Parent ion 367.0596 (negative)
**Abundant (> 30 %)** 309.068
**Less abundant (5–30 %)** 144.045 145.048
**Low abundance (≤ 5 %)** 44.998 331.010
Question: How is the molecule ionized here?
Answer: [M+Cl]-
Question: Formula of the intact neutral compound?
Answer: C13H12F4N4O2
Question: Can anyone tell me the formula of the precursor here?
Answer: C13H12ClF4N4O2-
Question: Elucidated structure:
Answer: Cn1c(C(F)(F)F)nn(CC(=O)NCc2ccc(F)cc2)c1=O
Question: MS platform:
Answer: Orbitrap ID-X
Question: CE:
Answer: 20% (normalized)
